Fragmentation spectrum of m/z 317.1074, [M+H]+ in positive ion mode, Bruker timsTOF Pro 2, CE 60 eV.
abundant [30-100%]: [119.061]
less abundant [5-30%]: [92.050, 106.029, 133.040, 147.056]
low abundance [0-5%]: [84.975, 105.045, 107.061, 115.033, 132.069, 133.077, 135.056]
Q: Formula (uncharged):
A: C15H16N4O2S
Q: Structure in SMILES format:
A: CCc1nnsc1C(=O)N1CC(C)C(=O)Nc2ccccc21
Q: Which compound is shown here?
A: 5-(4-ethyl-1,2,3-thiadiazole-5-carbonyl)-3-methyl-2,3,4,5-tetrahydro-1H-1,5-benzodiazepin-2-one
